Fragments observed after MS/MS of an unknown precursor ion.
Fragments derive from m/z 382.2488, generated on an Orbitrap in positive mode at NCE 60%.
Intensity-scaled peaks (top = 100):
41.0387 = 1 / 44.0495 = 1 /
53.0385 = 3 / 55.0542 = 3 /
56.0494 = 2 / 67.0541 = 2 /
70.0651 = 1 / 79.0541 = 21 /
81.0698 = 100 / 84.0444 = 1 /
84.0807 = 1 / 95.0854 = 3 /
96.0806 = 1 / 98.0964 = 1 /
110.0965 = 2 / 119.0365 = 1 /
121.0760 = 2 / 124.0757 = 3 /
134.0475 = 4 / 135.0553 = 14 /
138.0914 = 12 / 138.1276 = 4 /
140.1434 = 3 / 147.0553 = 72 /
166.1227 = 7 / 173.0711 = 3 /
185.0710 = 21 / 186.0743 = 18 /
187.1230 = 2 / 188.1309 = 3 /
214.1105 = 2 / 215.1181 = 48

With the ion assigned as [M+H]+, the free molecule has mass 382.2488 - 1.0073 = 381.2415.
Within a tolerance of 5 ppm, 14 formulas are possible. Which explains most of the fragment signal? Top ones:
C23H31N3O2 -0.3 ppm, 95%
C20H32FN3O3 -3.3 ppm, 75%
C16H28FN9O +3.8 ppm, 89%
Consensus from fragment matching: C23H31N3O2 (-0.3 ppm error, RDBE 10).
Explaining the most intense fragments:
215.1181 C13H15N2O+, loss of C10H17NO
185.0710 C11H9N2O+, loss of C12H23NO
166.1227 C10H16NO+, loss of C13H16N2O
147.0553 C8H7N2O+, loss of C15H25NO
138.1276 C9H16N+, loss of C14H16N2O2
138.0914 C8H12NO+, loss of C15H20N2O
135.0553 C7H7N2O+, loss of C16H25NO
81.0698 C6H9+, loss of C17H23N3O2
79.0541 C6H7+, loss of C17H25N3O2
Matched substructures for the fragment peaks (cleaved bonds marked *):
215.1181 *C(=O)Nc1ccc(N2CC3CCC2C3)cc1
166.1227 *C(=O)N1CCC(C)(C2CC2)CC1
138.1276 *N1CCC(C)(C2CC2)CC1
Candidate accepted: CC1(C2CC2)CCN(C(=O)C(=O)Nc2ccc(N3CC4CCC3C4)cc2)CC1, C23H31N3O2.
